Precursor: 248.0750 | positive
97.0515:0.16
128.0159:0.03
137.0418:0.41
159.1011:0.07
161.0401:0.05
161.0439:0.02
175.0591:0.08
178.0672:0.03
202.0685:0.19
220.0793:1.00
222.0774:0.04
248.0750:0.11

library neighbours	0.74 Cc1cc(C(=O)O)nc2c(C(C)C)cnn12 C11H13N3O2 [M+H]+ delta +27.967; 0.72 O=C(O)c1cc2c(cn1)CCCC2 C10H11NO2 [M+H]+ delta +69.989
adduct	[M+H-H2O]+
neutral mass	265.0773
formula	C13H15NO3S
precursor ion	C13H14NO2S+
neutral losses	CO (carbon monoxide) to 220.0793, CH2O2 (formic acid (or H2O + CO)) to 202.0685
groups	carboxylic acid; amide; thioether; benzene ring
smiles	Cc1ccccc1SCC(=O)NC1(C(=O)O)CC1
instrument	Bruker timsTOF Pro 2
collision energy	20 eV
ccs	150.7
